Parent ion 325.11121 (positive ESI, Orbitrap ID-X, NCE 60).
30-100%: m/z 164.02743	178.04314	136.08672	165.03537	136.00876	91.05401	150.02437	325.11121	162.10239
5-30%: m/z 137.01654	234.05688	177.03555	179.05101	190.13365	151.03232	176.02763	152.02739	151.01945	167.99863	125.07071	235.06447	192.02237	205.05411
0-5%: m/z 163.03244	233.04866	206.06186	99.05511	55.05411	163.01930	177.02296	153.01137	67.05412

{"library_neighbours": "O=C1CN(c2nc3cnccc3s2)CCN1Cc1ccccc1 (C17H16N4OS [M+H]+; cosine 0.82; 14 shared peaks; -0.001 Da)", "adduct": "[M+H]+", "formula": "C17H16N4OS", "smiles": "c1ccccc1CN1CCN(c2ncnc3ccsc23)CC1=O"}
